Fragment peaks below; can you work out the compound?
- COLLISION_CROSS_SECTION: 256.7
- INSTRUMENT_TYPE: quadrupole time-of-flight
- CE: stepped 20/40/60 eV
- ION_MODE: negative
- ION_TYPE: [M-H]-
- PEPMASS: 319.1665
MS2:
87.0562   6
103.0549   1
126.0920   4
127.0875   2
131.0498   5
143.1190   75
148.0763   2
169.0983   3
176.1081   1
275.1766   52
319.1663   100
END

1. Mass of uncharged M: 320.1736
2. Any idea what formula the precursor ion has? C17H23N2O4-
3. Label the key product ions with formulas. 275.1766 C16H23N2O2-, 143.1190 C7H15N2O-, 87.0562 C3H7N2O-
4. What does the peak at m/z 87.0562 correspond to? C3H7N2O-
5. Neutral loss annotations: CO2 (carbon dioxide) to 275.1766
6. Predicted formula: C17H24N2O4
7. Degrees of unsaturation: 7
8. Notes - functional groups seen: carboxylic acid, amide, benzene ring
9. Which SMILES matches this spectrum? CC(NC(=O)CCc1ccccc1C(=O)O)C(=O)NC(C)(C)C
